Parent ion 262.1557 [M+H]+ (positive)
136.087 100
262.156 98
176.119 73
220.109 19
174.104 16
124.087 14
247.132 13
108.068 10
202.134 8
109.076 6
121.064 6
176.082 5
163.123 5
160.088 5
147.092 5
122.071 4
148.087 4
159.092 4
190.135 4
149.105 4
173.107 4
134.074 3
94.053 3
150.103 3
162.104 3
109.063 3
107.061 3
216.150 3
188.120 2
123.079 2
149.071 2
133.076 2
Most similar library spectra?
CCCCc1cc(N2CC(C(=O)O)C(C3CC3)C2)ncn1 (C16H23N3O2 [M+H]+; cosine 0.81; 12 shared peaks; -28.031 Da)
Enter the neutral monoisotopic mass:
261.1477
Which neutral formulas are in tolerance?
C7H19N9S (0.0 ppm), C11H20FN3O3 (-1.7 ppm), C14H19N3O2 (+2.7 ppm), C12H24NO3P (-3.7 ppm), C13H24ClNO2 (-4.3 ppm); 8 CHNOPSFCl formulas within 10 ppm
From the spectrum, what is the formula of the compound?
C14H19N3O2
PRECURSOR_FORMULA:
C14H20N3O2+
Fragment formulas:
247.132 C13H17N3O2+; 220.109 C11H14N3O2+; 202.134 C12H16N3+; 176.119 C10H14N3+; 174.104 C10H12N3+; 136.087 C7H10N3+; 124.087 C6H10N3+; 108.068 C6H8N2+
Calc. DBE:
7
Name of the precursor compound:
rac-(3R,4R)-4-cyclopropyl-1-(6-ethylpyrimidin-4-yl)pyrrolidine-3-carboxylic acid
2D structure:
c1nc(CC)cc(N2CC(C(=O)O)C(C3CC3)C2)n1
Which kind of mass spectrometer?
Bruker timsTOF Pro 2
Which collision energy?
40 eV
CCS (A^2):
163.7
